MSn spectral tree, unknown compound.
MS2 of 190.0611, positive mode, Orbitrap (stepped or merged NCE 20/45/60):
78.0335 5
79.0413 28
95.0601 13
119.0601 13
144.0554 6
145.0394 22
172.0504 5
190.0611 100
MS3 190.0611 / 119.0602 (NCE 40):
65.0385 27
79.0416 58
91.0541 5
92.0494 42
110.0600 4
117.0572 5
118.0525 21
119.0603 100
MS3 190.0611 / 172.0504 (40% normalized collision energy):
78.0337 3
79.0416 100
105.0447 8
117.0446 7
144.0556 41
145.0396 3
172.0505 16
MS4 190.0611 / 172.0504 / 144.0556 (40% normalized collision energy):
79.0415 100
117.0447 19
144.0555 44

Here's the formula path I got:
C9H8N3O2+, minus H2O gives C9H6N3O+, minus CO gives C8H6N3+
Which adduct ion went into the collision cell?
[M+H]+
Write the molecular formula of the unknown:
C9H7N3O2
Deduced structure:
O=C(O)c1cnn(-c2ccncc2)c1
